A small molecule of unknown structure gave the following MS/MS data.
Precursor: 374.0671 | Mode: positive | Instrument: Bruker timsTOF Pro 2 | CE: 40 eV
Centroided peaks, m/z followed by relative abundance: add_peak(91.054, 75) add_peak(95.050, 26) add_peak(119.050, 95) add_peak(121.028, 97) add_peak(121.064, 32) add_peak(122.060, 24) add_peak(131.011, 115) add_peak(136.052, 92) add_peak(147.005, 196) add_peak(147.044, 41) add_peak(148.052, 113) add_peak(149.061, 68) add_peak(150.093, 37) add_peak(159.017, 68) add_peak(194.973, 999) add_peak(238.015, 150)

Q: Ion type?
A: [M+H]+
Q: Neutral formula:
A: C16H14F3NO4S
Q: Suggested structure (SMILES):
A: c1ccc2c(c1)OC(CN(C)S(=O)(=O)c1ccc(F)c(F)c1F)CO2
Q: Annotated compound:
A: N-[(2,3-dihydro-1,4-benzodioxin-2-yl)methyl]-2,3,4-trifluoro-N-methylbenzene-1-sulfonamide
